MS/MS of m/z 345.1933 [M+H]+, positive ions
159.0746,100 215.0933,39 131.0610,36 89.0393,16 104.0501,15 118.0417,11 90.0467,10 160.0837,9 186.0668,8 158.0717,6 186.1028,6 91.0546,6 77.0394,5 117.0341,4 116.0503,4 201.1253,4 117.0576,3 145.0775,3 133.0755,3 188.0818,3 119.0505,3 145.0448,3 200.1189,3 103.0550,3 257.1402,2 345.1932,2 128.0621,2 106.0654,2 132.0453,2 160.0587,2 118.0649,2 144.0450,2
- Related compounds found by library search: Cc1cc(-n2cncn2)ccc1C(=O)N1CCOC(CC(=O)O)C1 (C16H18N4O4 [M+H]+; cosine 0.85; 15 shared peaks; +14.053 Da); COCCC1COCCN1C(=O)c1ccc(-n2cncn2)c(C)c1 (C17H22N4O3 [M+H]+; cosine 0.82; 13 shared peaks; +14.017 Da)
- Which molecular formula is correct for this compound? C18H24N4O3
- Main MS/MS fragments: 215.0933 C11H11N4O+, 186.0668 C10H8N3O+, 104.0501 C7H6N+, 90.0467 C7H6+, 89.0393 C7H5+
- Identify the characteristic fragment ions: 77.0394 = phenyl
- Resolved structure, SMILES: COCC1CN(C(=O)c2ccc(-n3cncn3)c(C)c2)CC(C)(C)O1
- Assigned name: 6-(methoxymethyl)-2,2-dimethyl-4-[3-methyl-4-(1H-1,2,4-triazol-1-yl)benzoyl]morpholine
- MS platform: Bruker timsTOF Pro 2
- Which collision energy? 60 eV
- CCS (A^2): 198.6
